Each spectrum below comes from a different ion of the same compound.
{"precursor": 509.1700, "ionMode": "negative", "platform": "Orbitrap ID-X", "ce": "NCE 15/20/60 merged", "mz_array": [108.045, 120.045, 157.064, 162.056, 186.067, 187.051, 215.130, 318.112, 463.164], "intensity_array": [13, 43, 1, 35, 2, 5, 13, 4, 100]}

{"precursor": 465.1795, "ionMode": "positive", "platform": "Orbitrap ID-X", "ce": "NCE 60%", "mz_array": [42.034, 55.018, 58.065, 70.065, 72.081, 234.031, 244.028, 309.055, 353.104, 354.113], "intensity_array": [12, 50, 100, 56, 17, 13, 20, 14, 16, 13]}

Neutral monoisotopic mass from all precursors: 464.1718 from 509.1700 as [M+HCOO]-; 464.1722 from 465.1795 as [M+H]+.
formula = C24H25ClN6O2
fragments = from the [M+HCOO]- precursor, 463.164 C24H24ClN6O2-; 318.112 C15H17ClN5O-; 162.056 C9H8NO2-; 120.045 C7H6NO-; 108.045 C6H6NO-
smiles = C=CC(=O)Nc1cccc(Oc2nc(Nc3ccc(N4CCN(C)CC4)cc3)ncc2Cl)c1
